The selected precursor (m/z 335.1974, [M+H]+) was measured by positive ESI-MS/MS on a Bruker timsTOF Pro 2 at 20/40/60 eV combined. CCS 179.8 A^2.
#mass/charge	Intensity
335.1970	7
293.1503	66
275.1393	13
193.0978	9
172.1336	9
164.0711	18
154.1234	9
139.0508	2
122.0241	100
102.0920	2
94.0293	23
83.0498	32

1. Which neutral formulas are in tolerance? C16H31O5P (-2.4 ppm), C18H26N2O4 (+2.6 ppm), C16H23FN6O (-4.8 ppm); 29 CHNOPSFCl formulas within 10 ppm
2. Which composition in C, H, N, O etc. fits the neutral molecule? C18H26N2O4
3. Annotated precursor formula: C18H27N2O4+
4. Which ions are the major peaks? 293.1503 C15H21N2O4+, 122.0241 C6H4NO2+, 83.0498 C5H7O+
5. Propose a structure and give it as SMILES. CCC1CN(C(=O)c2cccnc2OC(C)C)CC2(CCOC2)O1
